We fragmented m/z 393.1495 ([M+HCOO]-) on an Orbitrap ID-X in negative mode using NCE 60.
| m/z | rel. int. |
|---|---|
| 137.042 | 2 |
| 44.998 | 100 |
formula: C18H24N2O3S
smiles: Cc1noc(C)c1CCC(=O)NCC1(c2ccsc2)CCOCC1
